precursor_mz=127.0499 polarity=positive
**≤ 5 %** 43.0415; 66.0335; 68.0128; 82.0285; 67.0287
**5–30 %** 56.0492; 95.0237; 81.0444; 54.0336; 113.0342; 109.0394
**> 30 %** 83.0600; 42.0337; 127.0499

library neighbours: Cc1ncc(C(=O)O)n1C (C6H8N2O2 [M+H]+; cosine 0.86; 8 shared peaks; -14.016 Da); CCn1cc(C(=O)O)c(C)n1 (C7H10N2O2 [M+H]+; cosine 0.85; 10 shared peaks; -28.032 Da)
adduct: [M+H]+
neutral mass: 126.0429
formula: C5H6N2O2
smiles: Cn1cncc1C(=O)O
instrument: Orbitrap ID-X
collision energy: NCE 45%
